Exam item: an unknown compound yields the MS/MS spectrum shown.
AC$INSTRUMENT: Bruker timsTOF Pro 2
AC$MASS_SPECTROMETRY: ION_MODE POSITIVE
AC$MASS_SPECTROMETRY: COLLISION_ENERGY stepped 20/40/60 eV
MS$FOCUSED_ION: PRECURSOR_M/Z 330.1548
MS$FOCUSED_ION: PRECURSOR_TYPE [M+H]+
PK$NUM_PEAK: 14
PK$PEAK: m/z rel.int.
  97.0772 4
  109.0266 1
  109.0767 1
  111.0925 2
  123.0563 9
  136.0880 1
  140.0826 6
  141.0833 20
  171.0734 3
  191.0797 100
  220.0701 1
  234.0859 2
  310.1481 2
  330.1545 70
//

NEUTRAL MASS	329.1463
PRECURSOR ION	C14H19F3N5O+
FORMULA	C14H18F3N5O
RDBE	7
SMILES	Cc1cnn(C)c1C(=O)NC(c1c(C)nn(C)c1C)C(F)(F)F
NAME	1,4-dimethyl-N-[2,2,2-trifluoro-1-(1,3,5-trimethyl-1H-pyrazol-4-yl)ethyl]-1H-pyrazole-5-carboxamide
